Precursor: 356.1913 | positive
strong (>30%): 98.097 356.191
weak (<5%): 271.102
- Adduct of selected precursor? [M+H]+
- MolecularFormula: C19H25N5S
- Assign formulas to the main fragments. 98.097 C6H12N+
- Common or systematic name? 4-({4-benzyl-5-[(piperidin-1-yl)methyl]-4H-1,2,4-triazol-3-yl}sulfanyl)butanenitrile
- Structure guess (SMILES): N#CCCCSc1nnc(CN2CCCCC2)n1Cc1ccccc1
- Instrument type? Bruker timsTOF Pro 2
- Energy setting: 20 eV
- Collision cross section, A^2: 181.3
